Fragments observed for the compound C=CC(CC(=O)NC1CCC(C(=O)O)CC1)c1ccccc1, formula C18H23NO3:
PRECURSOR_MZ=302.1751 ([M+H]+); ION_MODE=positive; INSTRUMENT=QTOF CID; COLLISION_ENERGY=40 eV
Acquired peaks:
- Abundant: 81.071 126.092 91.055 117.070
- Less abundant: 131.086 79.055 134.097 115.054 109.065
- Low abundance: 83.086 105.070 159.081
